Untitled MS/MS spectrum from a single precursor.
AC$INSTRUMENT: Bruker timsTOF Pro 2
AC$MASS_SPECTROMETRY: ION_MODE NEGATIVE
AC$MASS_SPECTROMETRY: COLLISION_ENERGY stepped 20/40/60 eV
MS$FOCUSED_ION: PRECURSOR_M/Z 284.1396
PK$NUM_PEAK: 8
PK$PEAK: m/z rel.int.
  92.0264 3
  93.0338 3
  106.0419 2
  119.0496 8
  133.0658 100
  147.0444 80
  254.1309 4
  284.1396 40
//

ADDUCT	[M-H]-
FORMULA	C16H19N3O2
NAME	N-(1,3,5-trimethyl-1H-pyrazol-4-yl)-3,4-dihydro-2H-1-benzopyran-3-carboxamide
SMILES	C1Oc2ccccc2CC1C(=O)Nc1c(C)nn(C)c1C
